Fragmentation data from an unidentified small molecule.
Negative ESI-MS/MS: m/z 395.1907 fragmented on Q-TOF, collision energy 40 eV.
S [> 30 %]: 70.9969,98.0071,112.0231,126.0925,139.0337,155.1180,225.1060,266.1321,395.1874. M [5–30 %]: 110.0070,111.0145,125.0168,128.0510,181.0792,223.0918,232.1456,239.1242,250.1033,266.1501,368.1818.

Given [M-H]-, one obtains M = 395.1907 + 1.0073 = 396.1980 Da.
At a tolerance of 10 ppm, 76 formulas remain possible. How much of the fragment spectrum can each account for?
C12H26F2N10OS 0.0 ppm, 100%
C22H28N4OS -1.0 ppm, 100%
C19H29FN4O2S -3.9 ppm, 98%
Parsimony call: C22H28N4OS (-1.0 ppm, RDBE 11) beats C12H26F2N10OS, which covers the fragments equally but needs more heteroatom kinds.
Reading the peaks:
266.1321 C13H20N3OS-, loss of C9H7N
155.1180 C8H15N2O-, loss of C14H12N2S
139.0337 C6H7N2S-, loss of C16H20N2O
112.0231 C5H6NS-, loss of C17H21N3O
98.0071 C4H4NS-, loss of C18H23N3O
Spectrum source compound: Cc1ncsc1CN(C)CC1CCN(C(=O)CCc2c[nH]c3ccccc23)C1, C22H28N4OS.
